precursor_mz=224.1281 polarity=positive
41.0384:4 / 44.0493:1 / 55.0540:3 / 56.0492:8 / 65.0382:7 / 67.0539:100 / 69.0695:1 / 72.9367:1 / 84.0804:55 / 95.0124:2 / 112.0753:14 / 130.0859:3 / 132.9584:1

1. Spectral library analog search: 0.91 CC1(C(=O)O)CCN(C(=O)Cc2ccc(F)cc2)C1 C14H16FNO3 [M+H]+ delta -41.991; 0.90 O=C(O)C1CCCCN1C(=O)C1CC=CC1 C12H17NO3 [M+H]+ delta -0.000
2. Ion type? [M+H]+
3. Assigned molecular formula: C12H17NO3
4. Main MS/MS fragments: 130.0859 C6H12NO2+; 112.0753 C6H10NO+; 84.0804 C5H10N+; 67.0539 C5H7+; 65.0382 C5H5+; 56.0492 C3H6N+; 41.0384 C3H5+
5. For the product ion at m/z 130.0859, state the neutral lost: C6H6O
6. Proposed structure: O=C(O)C1CCCN(C(=O)C2CC=CC2)C1
7. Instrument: Orbitrap ID-X
8. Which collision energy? 60% (normalized)
